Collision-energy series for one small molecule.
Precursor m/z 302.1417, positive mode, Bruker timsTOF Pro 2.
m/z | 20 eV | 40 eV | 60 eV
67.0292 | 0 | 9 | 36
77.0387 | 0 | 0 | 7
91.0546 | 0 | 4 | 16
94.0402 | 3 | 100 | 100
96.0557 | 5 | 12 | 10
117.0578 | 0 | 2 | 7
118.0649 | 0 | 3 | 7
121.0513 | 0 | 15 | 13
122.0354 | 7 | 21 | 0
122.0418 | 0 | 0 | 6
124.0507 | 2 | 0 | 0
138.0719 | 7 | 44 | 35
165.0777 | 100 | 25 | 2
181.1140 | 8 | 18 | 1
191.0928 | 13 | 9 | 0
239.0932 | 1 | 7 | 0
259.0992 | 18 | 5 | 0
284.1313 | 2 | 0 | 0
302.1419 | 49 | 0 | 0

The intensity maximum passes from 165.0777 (C7H9N4O+) at low energy to 94.0402 (C4H4N3+) at high energy.
Q: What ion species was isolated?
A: [M+H]+
Q: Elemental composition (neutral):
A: C15H16FN5O
Q: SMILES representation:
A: C1CN(C(=O)c2nccnc2N)CCN1c1ccccc1F
